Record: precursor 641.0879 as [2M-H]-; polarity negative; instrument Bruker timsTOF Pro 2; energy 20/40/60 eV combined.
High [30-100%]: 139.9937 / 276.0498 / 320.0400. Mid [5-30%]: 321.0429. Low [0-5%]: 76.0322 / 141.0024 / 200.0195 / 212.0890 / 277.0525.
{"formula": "C15H12FNO4S", "smiles": "O=C(O)c1ccc(S(=O)(=O)N2CCc3ccc(F)cc32)cc1"}
